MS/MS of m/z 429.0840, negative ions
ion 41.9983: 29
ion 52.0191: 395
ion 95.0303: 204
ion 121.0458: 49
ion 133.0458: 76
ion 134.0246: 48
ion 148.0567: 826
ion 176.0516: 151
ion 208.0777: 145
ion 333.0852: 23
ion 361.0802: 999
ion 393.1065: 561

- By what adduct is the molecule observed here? [M+Cl]-
- Based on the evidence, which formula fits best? C19H17F3N2O4
- Write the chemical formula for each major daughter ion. 393.1065 C19H16F3N2O4-, 361.0802 C18H12F3N2O3-, 208.0777 C11H11FNO2-, 176.0516 C10H7FNO-, 148.0567 C9H7FN-, 133.0458 C9H6F-, 95.0303 C6H4F-, 52.0191 C3H2N-
- What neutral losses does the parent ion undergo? ClH (hydrogen chloride) to 393.1065
- Which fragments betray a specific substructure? 41.9983 = cyanate
- Any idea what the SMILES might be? COC(=O)N1CCc2ccc(F)cc2C1C(=O)Nc1cccc(OC(F)F)c1
- MS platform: Orbitrap ID-X, MSn scans merged into one pseudo-MS2
- Which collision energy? merged NCE 15/20/40/60
